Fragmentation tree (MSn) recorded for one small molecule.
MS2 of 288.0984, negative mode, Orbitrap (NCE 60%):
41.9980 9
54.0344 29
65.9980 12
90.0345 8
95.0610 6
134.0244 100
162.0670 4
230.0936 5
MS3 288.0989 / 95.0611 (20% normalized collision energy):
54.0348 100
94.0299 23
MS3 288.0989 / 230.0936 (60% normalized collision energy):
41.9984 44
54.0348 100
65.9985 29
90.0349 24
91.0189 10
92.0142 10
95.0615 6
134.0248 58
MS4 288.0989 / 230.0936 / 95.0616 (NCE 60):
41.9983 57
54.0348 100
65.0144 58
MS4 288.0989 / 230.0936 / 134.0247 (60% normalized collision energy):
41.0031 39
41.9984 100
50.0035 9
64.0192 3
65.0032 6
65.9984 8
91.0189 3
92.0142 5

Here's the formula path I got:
C14H14N3O4-, minus C9H7NO4 gives C5H7N2-
C14H14N3O4-, minus C2H2O2 gives C12H12N3O2-, minus C7H5NO2 gives C5H7N2-
C14H14N3O4-, minus C2H2O2 gives C12H12N3O2-, minus C5H8N2 gives C7H4NO2-
1. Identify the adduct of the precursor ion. [M-H]-
2. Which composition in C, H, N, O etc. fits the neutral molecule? C14H15N3O4
3. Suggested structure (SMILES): Cc1cc(C(=O)Nc2cccc(OCC(=O)O)c2)n(C)n1
